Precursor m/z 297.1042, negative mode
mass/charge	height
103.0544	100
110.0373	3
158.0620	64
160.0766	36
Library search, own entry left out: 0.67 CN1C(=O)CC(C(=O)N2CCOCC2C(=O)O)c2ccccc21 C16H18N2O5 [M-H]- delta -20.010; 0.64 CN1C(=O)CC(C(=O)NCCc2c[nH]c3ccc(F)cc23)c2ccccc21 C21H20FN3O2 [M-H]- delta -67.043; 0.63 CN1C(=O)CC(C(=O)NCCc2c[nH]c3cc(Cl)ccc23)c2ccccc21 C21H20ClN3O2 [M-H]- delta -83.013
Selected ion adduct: [M-H]-
Possible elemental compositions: C17H15FN2O2 (-0.9 ppm), C7H19ClN8OS (+8.0 ppm), C13H11FN8 (+8.1 ppm); 38 CHNOPSFCl formulas within 10 ppm
MolecularFormula: C17H15FN2O2
Assigned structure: CN1CC(C(=O)Nc2ccc(F)cc2)c2ccccc2C1=O
Name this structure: N-(4-fluorophenyl)-2-methyl-1-oxo-1,2,3,4-tetrahydroisoquinoline-4-carboxamide
MS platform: Bruker timsTOF Pro 2
Collision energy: 40 eV
CCS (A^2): 192.7
